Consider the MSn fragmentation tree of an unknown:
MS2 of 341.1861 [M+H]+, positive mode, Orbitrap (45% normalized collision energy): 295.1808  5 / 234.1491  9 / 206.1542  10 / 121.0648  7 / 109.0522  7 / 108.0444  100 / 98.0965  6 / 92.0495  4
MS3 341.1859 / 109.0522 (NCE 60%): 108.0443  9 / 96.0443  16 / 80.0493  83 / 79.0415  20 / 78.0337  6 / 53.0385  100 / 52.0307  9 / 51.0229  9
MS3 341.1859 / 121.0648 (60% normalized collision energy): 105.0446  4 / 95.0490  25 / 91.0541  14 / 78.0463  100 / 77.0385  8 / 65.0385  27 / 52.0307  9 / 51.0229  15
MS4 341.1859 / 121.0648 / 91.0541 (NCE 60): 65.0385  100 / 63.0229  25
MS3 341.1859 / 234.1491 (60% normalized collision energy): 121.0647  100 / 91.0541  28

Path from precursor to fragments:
C20H25N2O3+, minus C14H18NO2 gives C6H7NO+
C20H25N2O3+, minus C12H16N2O2 gives C8H9O+, minus CH2O gives C7H7+
C20H25N2O3+, minus C6H5NO gives C14H20NO2+
Identify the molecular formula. C20H24N2O3
Structure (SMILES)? c1ccncc1C(O)C(=O)N1CCC(Cc2ccc(OC)cc2)CC1
